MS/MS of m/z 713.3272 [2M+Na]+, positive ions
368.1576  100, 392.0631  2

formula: C18H23N3O4
fragments: 368.1576 C18H23N3NaO4+
instrument: Bruker timsTOF Pro 2
collision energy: 40 eV
ccs: 259.8
